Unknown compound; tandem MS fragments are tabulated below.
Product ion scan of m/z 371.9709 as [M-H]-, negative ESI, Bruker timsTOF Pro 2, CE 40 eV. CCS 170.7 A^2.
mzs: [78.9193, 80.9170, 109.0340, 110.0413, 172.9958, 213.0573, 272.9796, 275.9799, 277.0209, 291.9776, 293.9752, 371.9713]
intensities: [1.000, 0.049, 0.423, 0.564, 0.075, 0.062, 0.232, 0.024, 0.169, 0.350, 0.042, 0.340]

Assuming [M-H]-, subtracting the adduct gives 371.9709 + 1.0073 = 372.9782 Da for the neutral.
The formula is C14H13BrFNO3S (-0.5 ppm, RDBE 8).
What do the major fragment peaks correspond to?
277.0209 C13H8FNO3S-, loss of CH4Br
172.9958 C7H10Br-, loss of C7H2FNO3S
110.0413 C6H5FN-, loss of C8H7BrO3S
78.9193 Br-, loss of C14H12FNO3S; bromide
Portions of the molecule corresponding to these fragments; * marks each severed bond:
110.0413 *Nc1ccc(F)cc1
Taken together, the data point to COc1cc(C)c(Br)cc1S(=O)(=O)Nc1ccc(F)cc1 (C14H13BrFNO3S).
